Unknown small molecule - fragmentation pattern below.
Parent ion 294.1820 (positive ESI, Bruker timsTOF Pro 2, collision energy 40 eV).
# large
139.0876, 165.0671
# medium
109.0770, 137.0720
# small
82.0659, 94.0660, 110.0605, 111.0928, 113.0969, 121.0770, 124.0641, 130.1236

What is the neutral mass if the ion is [M+H]+? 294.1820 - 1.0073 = 293.1747 Da.
Even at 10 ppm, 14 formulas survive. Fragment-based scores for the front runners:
C8H23N9OS +0.3 ppm, 69%
C15H23N3O3 +2.7 ppm, 100%
C9H24N7O2P +6.2 ppm, 69%
Fragment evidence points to C15H23N3O3; deviation +2.7 ppm, 6 rings plus double bonds.
Reading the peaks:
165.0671 C8H9N2O2+, loss of C7H15NO
139.0876 C7H11N2O+, loss of C8H13NO2
137.0720 C7H9N2O+, loss of C8H15NO2
124.0641 C6H8N2O+, loss of C9H16NO2
109.0770 C6H9N2+, loss of C9H15NO3
Putative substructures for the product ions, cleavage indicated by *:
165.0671 *C(=O)Nc1c(C)ccn(C)c1=O
139.0876 *Nc1c(C)ccn(C)c1=O
137.0720 *Nc1c(C)ccn(C)c1=O
Final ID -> CCC(NC(=O)Nc1c(C)ccn(C)c1=O)C1CCCO1 | C15H23N3O3
